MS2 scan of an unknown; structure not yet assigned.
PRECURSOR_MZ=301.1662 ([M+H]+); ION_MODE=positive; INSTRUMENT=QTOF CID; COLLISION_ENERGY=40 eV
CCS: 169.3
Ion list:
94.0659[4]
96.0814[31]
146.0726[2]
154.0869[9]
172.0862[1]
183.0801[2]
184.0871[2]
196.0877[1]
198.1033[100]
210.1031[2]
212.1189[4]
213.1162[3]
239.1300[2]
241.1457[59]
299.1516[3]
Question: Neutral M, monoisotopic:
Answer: 300.1586
Question: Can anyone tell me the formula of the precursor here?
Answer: C16H21N4O2+
Question: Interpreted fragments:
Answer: 241.1457 C14H17N4+, 198.1033 C12H12N3+, 96.0814 C6H10N+
Question: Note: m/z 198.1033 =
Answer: C12H12N3+
Question: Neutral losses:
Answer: C2H4O2 (acetic acid) to 241.1457
Question: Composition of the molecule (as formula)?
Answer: C16H20N4O2
Question: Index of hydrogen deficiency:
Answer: 9
Question: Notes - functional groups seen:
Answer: carboxylic acid, tertiary amine, benzene ring, piperidine
Question: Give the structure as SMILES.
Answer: C1CC(c2nc(-c3ccccc3)n[nH]2)CCN1CCC(=O)O
